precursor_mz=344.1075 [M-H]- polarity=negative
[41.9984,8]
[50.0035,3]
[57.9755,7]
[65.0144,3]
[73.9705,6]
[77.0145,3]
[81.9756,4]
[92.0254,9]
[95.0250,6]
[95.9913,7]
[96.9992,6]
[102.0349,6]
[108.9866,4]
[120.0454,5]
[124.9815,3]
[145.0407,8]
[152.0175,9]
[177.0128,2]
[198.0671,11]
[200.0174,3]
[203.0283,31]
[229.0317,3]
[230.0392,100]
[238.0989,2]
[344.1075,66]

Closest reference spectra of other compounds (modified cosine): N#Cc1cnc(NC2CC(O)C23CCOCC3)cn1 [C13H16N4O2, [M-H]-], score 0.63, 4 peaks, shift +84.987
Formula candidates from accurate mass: C17H19N3O3S (+0.2 ppm), C14H23ClF3NOS (+2.0 ppm), C13H22ClF2NO5 (-2.0 ppm), C12H19F4N3O2S (+4.0 ppm); 36 CHNOPSFCl formulas within 5 ppm
Elemental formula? C17H19N3O3S
Which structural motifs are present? ester; amide; thioether; benzene ring
Elucidated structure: CCOC(=O)CCCSc1ccc(NC(=O)c2ccccc2)nn1
Instrument: Orbitrap ID-X, MSn scans merged into one pseudo-MS2
Which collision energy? merged NCE 20/40/45/60
